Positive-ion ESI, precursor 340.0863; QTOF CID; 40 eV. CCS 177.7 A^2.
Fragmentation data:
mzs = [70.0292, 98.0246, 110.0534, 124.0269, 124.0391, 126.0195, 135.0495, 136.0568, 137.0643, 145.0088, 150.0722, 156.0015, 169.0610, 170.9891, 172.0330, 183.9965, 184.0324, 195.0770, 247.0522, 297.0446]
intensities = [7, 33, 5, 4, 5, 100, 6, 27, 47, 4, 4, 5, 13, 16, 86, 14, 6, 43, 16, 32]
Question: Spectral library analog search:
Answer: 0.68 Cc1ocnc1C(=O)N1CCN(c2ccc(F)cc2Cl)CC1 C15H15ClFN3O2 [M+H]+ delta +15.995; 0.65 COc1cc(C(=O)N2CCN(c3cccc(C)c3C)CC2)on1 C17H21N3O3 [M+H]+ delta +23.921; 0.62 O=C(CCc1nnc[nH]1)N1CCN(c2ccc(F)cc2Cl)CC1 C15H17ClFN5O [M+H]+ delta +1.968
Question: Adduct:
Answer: [M+H]+
Question: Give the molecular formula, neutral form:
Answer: C15H15ClFN3O3
Question: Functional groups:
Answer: amide, methoxy, aniline nitrogen, benzene ring, piperazine, aryl fluoride, aryl chloride
Question: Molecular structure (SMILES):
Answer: COc1cc(C(=O)N2CCN(c3ccc(F)cc3Cl)CC2)on1
Question: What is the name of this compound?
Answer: 1-(2-chloro-4-fluorophenyl)-4-(3-methoxy-1,2-oxazole-5-carbonyl)piperazine
